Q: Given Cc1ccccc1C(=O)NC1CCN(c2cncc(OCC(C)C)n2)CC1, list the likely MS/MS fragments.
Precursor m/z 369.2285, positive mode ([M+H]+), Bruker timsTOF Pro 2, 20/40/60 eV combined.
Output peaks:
INTENSE, > 30 %: 91.055; 119.050; 369.230
MODERATE, 5–30 %: 124.052; 178.099; 313.167
FAINT, ≤ 5 %: 234.161
Collision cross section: 199.9
